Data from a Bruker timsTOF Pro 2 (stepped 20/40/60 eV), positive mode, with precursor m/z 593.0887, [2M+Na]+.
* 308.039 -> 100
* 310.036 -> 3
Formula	C12H15NO3S2
Fragments	308.039 C12H15NNaO3S2+
